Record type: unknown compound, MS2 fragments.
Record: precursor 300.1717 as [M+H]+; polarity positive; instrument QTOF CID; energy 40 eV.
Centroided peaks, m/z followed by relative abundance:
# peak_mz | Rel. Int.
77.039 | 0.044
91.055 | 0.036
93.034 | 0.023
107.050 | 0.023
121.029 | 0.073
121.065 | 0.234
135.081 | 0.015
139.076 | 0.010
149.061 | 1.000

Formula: C17H21N3O2
Smiles: CCOc1cccc(C(=O)N2CCC(n3ccnc3)CC2)c1
